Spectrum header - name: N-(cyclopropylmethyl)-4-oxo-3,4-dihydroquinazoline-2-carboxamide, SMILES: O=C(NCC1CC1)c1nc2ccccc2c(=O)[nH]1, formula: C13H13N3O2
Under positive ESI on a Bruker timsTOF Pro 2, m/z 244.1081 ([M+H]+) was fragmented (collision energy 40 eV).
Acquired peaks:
- over 30%: 145.0405
- 5 to 30%: 90.0349 / 117.0456
- up to 5%: 129.0465 / 147.0555
CCS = 156.4
